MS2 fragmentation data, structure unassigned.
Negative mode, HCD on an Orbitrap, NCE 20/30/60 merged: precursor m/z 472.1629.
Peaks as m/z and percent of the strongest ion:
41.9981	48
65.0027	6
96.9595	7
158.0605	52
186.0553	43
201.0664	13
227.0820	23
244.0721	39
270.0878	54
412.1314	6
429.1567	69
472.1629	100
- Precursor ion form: [M-H]-
- Composition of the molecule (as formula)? C25H23N5O5
- What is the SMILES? Cc1cc(-c2cc(C(=O)NCc3cccc(C4(C)NC(=O)NC4=O)c3)c3c(C)noc3n2)c(C)o1
